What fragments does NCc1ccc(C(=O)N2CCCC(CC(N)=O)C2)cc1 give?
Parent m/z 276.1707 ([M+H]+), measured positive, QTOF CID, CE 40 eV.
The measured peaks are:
  134.061 1.000
  105.034 0.258
  89.040 0.256
  106.066 0.189
  116.050 0.112
  91.055 0.105
  79.055 0.058
  77.040 0.042
  125.108 0.026
  231.149 0.022
Collision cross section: 165.5
